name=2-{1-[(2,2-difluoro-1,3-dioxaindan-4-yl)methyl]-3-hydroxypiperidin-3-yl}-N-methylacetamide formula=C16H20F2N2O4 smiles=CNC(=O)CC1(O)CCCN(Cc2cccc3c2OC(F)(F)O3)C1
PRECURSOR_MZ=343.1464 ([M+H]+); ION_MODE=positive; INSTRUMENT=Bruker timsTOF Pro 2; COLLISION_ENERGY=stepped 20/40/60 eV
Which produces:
tall (over 30%)	105.0339 [C7H5O+] 171.0256 [C8H5F2O2+] 266.0991 [C14H14F2NO2+] 325.1362 [C16H19F2N2O3+] 343.1467 [C16H21F2N2O4+]
medium (5 to 30%)	77.0391 [C6H5+] 162.0551 [C9H8NO2+] 257.1290 [C15H17N2O2+]
short (up to 5%)	96.0813 [C6H10N+] 153.0351 [C8H6FO2+] 200.0525 [C9H8F2NO2+] 285.1246 294.0942 [C15H14F2NO3+] 303.1346 [C16H19N2O4+]
